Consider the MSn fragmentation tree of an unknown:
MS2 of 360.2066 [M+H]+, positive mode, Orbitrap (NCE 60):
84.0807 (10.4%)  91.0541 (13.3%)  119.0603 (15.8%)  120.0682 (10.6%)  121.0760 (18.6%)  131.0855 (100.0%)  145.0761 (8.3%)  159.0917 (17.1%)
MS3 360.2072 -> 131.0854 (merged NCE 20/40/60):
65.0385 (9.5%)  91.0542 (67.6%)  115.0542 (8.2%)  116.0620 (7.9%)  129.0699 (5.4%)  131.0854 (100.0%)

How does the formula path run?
C23H26N3O+ -(C13H15N3O)-> C10H11+
Formula: C23H25N3O
Name: 4-{1H-pyrrolo[2,3-b]pyridin-3-yl}-1-(1,2,3,4-tetrahydronaphthalene-1-carbonyl)piperidine
Smiles: O=C(C1CCCc2ccccc21)N1CCC(c2c[nH]c3ncccc23)CC1
